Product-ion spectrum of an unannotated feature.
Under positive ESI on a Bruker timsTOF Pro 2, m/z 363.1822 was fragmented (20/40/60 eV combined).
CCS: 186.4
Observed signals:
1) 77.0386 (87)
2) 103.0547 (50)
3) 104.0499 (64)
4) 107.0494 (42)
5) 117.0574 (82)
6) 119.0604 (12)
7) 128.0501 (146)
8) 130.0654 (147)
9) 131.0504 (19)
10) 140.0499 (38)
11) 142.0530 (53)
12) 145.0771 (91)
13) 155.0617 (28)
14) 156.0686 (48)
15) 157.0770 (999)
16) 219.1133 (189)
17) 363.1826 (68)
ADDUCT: [M+H]+
FORMULA: C21H22N4O2
SMILES: CN(Cc1cnn(-c2ccccc2)c1)C(=O)NCC1Cc2ccccc2O1
